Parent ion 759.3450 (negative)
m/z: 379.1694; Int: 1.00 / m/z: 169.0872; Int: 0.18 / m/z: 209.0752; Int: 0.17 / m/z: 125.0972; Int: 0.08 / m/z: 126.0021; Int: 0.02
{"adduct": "[2M-H]-", "formula": "C19H28N2O4S", "smiles": "CC(C)CC(C)(CC(=O)O)C(=O)N1CCCN(C(=O)c2ccsc2)CC1", "instrument": "Bruker timsTOF Pro 2", "collision_energy": "60 eV", "ccs": "265.0"}
